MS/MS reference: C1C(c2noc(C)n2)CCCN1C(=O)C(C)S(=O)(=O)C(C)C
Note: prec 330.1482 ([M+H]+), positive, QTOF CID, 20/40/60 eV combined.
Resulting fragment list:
high [above 30% of base peak] | 168.1138	330.1489	126.1031
mid [5-30%] | 223.1321	224.1396	288.1384	83.0738	124.0875	138.0669	109.0764	137.1079	96.0562	82.0660	108.0686	166.0983	164.1187	139.0872
low [below 5%] | 68.0503
CCS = 165.9
